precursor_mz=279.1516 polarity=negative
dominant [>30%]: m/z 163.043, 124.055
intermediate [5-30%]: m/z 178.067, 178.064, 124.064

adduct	[M-H]-
neutral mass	280.1587
candidate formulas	C15H21FN2O2 (+0.6 ppm), C8H21FN8S (-1.8 ppm), C17H25ClO (-1.8 ppm), C13H26FO3P (-5.3 ppm); 13 CHNOPSFCl formulas within 10 ppm
formula	C15H21FN2O2
fragments	178.067 C10H9FNO-, 124.064 C6H8N2O-, 124.055 C7H7FN-
smiles	Cc1ccc(NC(=O)C(C)N2CCOC(C)C2)cc1F
instrument	Bruker timsTOF Pro 2
collision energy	60 eV
ccs	171.1
